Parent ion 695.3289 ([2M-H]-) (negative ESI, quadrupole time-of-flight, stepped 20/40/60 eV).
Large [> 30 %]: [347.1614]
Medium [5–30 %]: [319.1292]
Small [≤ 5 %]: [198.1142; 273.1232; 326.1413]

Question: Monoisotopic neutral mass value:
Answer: 348.1685
Question: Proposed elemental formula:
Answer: C18H24N2O5
Question: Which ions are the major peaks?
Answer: 347.1614 C18H23N2O5-; 319.1292 C16H19N2O5-
Question: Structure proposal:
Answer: CCOc1cccnc1C(=O)N1CCC(C2CCC(C(=O)O)O2)CC1
